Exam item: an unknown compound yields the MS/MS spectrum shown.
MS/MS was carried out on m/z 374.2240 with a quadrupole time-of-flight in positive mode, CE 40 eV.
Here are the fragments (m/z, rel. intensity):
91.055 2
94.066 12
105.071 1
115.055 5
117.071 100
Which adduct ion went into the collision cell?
[M+H]+
What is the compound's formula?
C24H27N3O
Any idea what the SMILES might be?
Cc1ccc(CN(C(=O)NCc2cccn2C)C2CCc3ccccc32)cc1
